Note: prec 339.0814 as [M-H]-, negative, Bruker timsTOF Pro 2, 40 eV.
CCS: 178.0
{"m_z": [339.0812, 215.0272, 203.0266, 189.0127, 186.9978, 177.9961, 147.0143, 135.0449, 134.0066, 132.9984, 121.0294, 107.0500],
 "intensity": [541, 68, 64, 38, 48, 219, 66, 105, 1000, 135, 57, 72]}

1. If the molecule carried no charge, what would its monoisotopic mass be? 340.0882
2. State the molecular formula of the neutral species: C18H16N2O3S
3. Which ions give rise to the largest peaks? 135.0449 C8H7O2-, 134.0066 C7H4NS-, 107.0500 C7H7O-
4. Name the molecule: 3-[4-(1,3-benzothiazole-6-carbonyl)morpholin-2-yl]phenol
5. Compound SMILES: O=C(c1ccc2ncsc2c1)N1CCOC(c2cccc(O)c2)C1
